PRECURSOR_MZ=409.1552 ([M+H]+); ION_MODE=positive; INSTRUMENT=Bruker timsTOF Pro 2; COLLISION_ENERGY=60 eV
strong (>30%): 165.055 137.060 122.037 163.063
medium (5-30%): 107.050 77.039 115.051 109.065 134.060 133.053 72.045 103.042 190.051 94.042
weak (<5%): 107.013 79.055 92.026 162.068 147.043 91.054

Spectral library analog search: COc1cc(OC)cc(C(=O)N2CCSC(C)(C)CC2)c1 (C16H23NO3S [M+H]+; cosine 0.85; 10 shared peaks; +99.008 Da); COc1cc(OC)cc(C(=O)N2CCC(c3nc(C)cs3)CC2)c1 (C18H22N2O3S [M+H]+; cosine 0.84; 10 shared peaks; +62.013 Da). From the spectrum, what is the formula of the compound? C18H24N4O5S. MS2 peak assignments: 137.060 C8H9O2+; 115.051 C4H7N2O2+; 109.065 C7H9O+; 107.050 C7H7O+; 77.039 C6H5+. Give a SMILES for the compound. COc1cc(OC)cc(-c2nnc(SC(C)C(=O)NC(=O)NC(C)(C)C)o2)c1.
